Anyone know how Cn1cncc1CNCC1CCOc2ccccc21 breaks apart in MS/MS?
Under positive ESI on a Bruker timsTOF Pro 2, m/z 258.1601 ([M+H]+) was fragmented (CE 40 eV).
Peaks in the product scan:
strong (>30%): 83.0612
medium (5-30%): 91.0552 95.0612 96.0688 117.0704 119.0865 145.0653 147.0810
